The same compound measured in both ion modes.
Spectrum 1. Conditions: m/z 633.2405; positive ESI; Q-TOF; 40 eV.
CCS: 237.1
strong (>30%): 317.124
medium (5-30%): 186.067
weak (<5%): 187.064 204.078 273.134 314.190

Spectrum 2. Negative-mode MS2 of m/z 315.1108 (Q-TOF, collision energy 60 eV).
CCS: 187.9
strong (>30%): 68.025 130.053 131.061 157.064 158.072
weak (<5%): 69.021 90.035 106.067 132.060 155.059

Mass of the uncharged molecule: 316.1166 from 633.2405 as [2M+H]+, 316.1181 from 315.1108 as [M-H]-.
Based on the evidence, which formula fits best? C15H16N4O4. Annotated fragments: from the [2M+H]+ precursor, 317.124 C15H17N4O4+, 186.067 C10H8N3O+. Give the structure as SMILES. Cc1cc(-n2cncn2)ccc1C(=O)N1CCOCC1C(=O)O.
